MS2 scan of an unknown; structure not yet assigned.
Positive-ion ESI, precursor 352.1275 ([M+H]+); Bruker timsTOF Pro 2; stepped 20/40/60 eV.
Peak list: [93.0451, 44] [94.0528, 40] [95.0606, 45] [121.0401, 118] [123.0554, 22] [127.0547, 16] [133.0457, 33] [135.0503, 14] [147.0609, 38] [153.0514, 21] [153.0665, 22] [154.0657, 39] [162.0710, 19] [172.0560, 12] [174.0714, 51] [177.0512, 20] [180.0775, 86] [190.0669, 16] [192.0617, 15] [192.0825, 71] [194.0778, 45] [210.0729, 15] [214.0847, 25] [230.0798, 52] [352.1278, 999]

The [M+H]+ assignment implies a neutral mass of 352.1275 - 1.0073 = 351.1202 Da.
For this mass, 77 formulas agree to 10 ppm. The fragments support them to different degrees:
C12H14FN9O3 -0.4 ppm, 100%
C13H18N7O3P -1.9 ppm, 98%
C17H16F3N3O2 +2.2 ppm, 100%
C15H13N9O2 +2.9 ppm, 98%
C17H19F2N3OS -4.2 ppm, 98%
Fragment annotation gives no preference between C17H16F3N3O2 and C12H14FN9O3; C17H16F3N3O2 is the formula (+2.2 ppm, RDBE 10).
Working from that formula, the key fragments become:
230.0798 C11H11F3NO+, loss of C6H6N2O
194.0778 C11H10F2N+, loss of C6H7FN2O2
192.0825 C11H11FNO+, loss of C6H6F2N2O
180.0775 C8H10N3O2+, loss of C9H7F3
121.0401 C6H5N2O+, loss of C11H12F3NO
95.0606 C5H7N2+, loss of C12H10F3NO2
93.0451 C5H5N2+, loss of C12H12F3NO2
This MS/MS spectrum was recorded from O=C(Cc1cncnc1)N1CC(O)CC1c1ccccc1C(F)(F)F, which has the formula C17H16F3N3O2.
